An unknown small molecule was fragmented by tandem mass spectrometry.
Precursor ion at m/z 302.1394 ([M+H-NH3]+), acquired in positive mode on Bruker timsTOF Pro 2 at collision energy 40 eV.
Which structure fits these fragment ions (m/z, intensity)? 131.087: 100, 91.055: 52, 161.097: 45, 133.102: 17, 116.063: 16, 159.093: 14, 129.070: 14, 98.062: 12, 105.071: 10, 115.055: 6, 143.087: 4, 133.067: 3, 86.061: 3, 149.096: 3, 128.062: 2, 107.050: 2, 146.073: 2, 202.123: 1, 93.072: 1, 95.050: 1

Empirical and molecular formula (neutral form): C17H22N2O4
Q: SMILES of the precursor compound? NC(=O)C1(NC(=O)COc2ccc3c(c2)CCCC3)CC(O)C1
